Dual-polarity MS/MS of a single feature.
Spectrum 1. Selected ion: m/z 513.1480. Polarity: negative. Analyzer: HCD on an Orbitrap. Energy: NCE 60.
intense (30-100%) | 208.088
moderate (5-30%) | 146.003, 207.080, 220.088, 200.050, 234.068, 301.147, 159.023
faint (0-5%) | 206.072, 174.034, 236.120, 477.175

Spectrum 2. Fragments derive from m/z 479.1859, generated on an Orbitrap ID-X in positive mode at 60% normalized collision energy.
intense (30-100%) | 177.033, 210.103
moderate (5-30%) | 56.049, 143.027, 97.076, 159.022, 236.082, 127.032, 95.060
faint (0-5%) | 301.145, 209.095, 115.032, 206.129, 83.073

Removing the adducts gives 478.1786 from 513.1480 as [M+Cl]-, 478.1786 from 479.1859 as [M+H]+.
1. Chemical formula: C24H26N6O3S
2. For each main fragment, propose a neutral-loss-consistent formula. from the [M+Cl]- precursor, 234.068 C14H8N3O-, 220.088 C14H10N3-, 208.088 C13H10N3-, 200.050 C7H10N3O2S-, 146.003 C3H4N3O2S-
3. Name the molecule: N-[4-(1H-1,3-BENZODIAZOL-2-YL)PHENYL]-1-[(1-ETHYL-1H-IMIDAZOL-4-YL)SULFONYL]PIPERIDINE-3-CARBOXAMIDE
4. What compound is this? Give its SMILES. CCn1cnc(S(=O)(=O)N2CCCC(C(=O)Nc3ccc(-c4nc5ccccc5[nH]4)cc3)C2)c1
